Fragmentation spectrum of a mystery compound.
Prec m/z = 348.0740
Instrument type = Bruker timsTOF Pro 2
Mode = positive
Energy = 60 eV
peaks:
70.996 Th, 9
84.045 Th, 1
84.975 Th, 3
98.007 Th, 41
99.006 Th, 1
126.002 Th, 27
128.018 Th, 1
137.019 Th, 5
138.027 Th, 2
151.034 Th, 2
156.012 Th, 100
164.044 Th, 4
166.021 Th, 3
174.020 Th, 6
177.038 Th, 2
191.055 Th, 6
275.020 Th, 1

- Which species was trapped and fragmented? [M+H]+
- Neutral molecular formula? C12H12F3N5O2S
- Tentative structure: COCc1nc(C(=O)N2CCn3c(nnc3C(F)(F)F)C2)cs1
